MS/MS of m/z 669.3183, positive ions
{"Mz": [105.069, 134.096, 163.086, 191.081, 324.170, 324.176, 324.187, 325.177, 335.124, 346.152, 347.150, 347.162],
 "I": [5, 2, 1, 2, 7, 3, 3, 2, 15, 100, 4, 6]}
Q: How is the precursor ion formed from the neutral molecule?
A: [2M+Na]+
Q: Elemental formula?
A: C19H21N3O2
Q: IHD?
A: 11
Q: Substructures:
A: amide, lactam, benzene ring, pyridine
Q: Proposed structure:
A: Cc1ccc(CN2CC(C(=O)Nc3ncccc3C)CC2=O)cc1
Q: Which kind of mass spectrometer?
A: Bruker timsTOF Pro 2
Q: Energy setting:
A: 40 eV
Q: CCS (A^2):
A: 246.7
